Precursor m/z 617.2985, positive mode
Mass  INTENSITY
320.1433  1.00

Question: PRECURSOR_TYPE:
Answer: [2M+Na]+
Question: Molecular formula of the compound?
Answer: C16H21F2NO2
Question: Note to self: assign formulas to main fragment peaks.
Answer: 320.1433 C16H21F2NNaO2+
Question: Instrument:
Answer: Bruker timsTOF Pro 2
Question: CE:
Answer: 20 eV
Question: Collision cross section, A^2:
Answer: 237.5
